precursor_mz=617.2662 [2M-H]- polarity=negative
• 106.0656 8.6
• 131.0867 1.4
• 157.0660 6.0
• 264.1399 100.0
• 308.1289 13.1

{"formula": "C19H19NO3", "fragments": "308.1289 C19H18NO3-, 264.1399 C18H18NO-, 106.0656 C7H8N-", "smiles": "Cc1ccccc1C1CC1C(=O)Nc1cccc(CC(=O)O)c1", "name": "rac-2-{3-[(1R,2R)-2-(2-methylphenyl)cyclopropaneamido]phenyl}acetic acid", "instrument": "Bruker timsTOF Pro 2", "collision_energy": "20/40/60 eV combined", "ccs": "257.5"}
